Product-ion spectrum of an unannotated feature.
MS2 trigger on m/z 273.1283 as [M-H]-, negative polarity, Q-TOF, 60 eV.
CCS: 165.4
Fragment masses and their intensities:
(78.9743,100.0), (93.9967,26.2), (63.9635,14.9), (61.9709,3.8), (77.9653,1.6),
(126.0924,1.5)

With [M-H]- as the ion type, we get M = 273.1283 + 1.0073 = 274.1356.
10 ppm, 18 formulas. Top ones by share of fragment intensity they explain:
C12H22N2O3S +1.7 ppm, 100%
C12H20ClFN4 -1.7 ppm, 69%
C8H21F2N4O2P -5.3 ppm, 21%
C9H21ClF2N4O -5.9 ppm, 85%
C13H23O4P +8.0 ppm, 85%
Unlike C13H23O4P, C12H22N2O3S can explain m/z 63.9635, namely as O2S-.
C12H22N2O3S accounts for the largest share of fragment intensity and is selected (+1.7 ppm, RDBE 3).
Breaking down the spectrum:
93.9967 CH4NO2S-, loss of C11H17NO
78.9743 HNO2S-, loss of C12H20NO
63.9635 O2S-, loss of C12H21N2O
61.9709 NOS-, loss of C12H21NO2
Give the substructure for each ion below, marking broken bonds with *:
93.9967 *CS(N)(=O)=O
78.9743 *S(N)(=O)=O
Record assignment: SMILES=NS(=O)(=O)CC1CCCN1C(=O)C1CCCCC1; formula=C12H22N2O3S
